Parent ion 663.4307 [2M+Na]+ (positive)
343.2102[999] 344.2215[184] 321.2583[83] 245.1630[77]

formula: C17H28N4O2
smiles: Cc1n[nH]c(C(C)C)c1C(=O)N1CCC(N2CCOCC2)C1C
instrument: Bruker timsTOF Pro 2
collision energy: 20/40/60 eV combined
ccs: 274.1
